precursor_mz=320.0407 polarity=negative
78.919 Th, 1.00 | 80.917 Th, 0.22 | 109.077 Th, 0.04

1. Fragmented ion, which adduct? [M-H]-
2. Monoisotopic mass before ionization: 321.0477
3. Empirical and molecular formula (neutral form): C14H16BrN3O
4. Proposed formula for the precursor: C14H15BrN3O-
5. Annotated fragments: 109.077 C6H9N2-; 78.919 Br-
6. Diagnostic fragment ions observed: 78.919 = bromide
7. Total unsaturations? 8
8. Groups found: amide, benzene ring, pyrazole, aryl bromide
9. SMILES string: Cc1cc(NC(=O)c2c(C)nn(C)c2C)ccc1Br
10. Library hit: N-(4-bromo-3-methylphenyl)-1,3,5-trimethyl-1H-pyrazole-4-carboxamide
11. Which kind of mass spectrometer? Bruker timsTOF Pro 2
12. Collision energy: 60 eV
13. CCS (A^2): 171.7
